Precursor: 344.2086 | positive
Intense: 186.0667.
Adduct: [M+H]+
Neutral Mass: 343.2008
Formula: C18H25N5O2
Precursor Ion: C18H26N5O2+
Fragments: 186.0667 C10H8N3O+
Groups: amide; alcohol; tertiary amine; pyridine; piperazine; pyrazole
Smiles: CCC(O)CN1CCN(C(=O)c2cn(C)nc2-c2cccnc2)CC1
Instrument: Bruker timsTOF Pro 2
Collision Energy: 40 eV
Ccs: 180.0
